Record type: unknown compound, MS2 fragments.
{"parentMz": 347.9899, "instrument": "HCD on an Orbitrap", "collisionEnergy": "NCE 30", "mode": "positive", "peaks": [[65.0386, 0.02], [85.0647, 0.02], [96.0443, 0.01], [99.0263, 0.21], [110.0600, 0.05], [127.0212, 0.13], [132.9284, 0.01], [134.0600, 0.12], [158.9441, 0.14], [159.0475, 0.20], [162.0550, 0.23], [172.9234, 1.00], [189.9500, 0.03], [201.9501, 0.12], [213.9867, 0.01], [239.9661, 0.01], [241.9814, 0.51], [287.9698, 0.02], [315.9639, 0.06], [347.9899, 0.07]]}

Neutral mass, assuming [M+H]+: 347.9899 - 1.0073 = 346.9826 Da.
The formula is C12H14BrNO4S (-0.2 ppm, RDBE 6).
Breaking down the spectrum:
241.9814 C9H9BrNO2+, loss of C3H6O2S
172.9234 C5H2BrO2+, loss of C7H13NO2S
162.0550 C9H8NO2+, loss of C3H7BrO2S
159.0475 C7H11O2S+, loss of C5H4BrNO2
99.0263 C5H7S+, loss of C7H8BrNO4
Which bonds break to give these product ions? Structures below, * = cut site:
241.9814 *C1CCN(C(=O)c2ccc(Br)o2)C1
172.9234 *C(=O)c1ccc(Br)o1
162.0550 *c1ccc(C(=O)N2CCC(*)C2)o1
159.0475 *CCC(C*)SCC(=O)OC
Taken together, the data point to COC(=O)CSC1CCN(C(=O)c2ccc(Br)o2)C1 (C12H14BrNO4S).
